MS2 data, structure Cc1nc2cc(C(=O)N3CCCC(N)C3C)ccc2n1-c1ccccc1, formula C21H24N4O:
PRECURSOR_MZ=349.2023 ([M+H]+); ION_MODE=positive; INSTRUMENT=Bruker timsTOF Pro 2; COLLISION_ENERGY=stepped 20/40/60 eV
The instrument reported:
**Tall (above 30% of base peak)** 235.088 [C15H11N2O+]
**Medium (5-30%)** 166.066 / 167.073 / 207.092 [C14H11N2+] / 349.203 [C21H25N4O+]
**Short (below 5%)** 104.050 [C7H6N+] / 139.055 / 140.051 / 192.069 [C13H8N2+] / 332.176 [C21H22N3O+]
